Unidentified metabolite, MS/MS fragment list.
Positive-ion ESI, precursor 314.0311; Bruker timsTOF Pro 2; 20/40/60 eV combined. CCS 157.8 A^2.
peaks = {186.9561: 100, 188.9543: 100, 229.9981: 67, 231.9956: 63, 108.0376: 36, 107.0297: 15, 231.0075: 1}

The [M+H]+ assignment implies a neutral mass of 314.0311 - 1.0073 = 313.0238 Da.
Allowing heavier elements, C12H13BrFN3O fits at +3.9 ppm (RDBE 7).
Peak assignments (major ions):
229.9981 C9H10BrFN+, loss of C3H4N2O
186.9561 C7H5BrF+, loss of C5H9N3O
108.0376 C7H5F+, loss of C5H9BrN3O
107.0297 C7H4F+, loss of C5H10BrN3O
Structural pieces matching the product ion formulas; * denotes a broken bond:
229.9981 *CN(C)Cc1cc(F)ccc1Br
186.9561 *Cc1cc(F)ccc1Br
108.0376 *Cc1cc(F)ccc1*
107.0297 *Cc1cc(F)ccc1*
Structure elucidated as Cc1nnc(CN(C)Cc2cc(F)ccc2Br)o1; its formula is C12H13BrFN3O.
